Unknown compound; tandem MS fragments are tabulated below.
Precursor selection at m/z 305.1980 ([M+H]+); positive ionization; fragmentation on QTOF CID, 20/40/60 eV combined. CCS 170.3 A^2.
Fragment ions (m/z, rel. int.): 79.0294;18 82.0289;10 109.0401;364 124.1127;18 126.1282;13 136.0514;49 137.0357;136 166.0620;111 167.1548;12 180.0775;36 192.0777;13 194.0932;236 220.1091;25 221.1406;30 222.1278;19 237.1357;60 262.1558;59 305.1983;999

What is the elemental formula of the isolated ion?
C16H25N4O2+
Peak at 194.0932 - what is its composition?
C9H12N3O2+
Neutral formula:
C16H24N4O2
Determine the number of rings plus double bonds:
7
Compound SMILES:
C1CN(CC2CCC2)CCCN1C(=O)c1cncc(OC)n1
